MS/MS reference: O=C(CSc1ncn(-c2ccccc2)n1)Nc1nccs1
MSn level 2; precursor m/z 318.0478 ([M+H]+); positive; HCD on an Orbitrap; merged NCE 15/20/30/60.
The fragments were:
87.0010 42
95.0490 21
101.0166 184
104.0493 293
131.0602 26
132.0680 51
136.0214 22
161.0167 48
162.0245 42
163.0323 159
178.0434 29
190.0433 162
208.0540 94
218.0383 999
318.0479 142
